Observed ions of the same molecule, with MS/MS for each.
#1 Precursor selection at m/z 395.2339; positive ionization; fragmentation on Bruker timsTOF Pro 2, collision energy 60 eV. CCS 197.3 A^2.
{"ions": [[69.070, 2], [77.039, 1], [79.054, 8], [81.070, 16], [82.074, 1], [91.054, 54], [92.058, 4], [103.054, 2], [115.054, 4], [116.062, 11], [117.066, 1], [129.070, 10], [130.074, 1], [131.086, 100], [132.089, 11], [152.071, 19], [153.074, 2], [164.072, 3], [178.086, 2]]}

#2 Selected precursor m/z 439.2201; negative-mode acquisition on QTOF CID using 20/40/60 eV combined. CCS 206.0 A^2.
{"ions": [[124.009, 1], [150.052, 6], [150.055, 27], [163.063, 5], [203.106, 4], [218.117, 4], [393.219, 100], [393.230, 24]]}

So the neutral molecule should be 394.2266 from 395.2339 as [M+H]+; 394.2219 from 439.2201 as [M+HCOO]-.
FORMULA: C24H30N2O3
FRAGMENTS: from the [M+H]+ precursor, 152.071 C8H10NO2+, 131.086 C10H11+, 116.062 C9H8+, 91.054 C7H7+, 81.070 C6H9+
SMILES: CC(C)CC(C(=O)NC1CCCc2ccccc21)N1C(=O)C2CC=CCC2C1=O
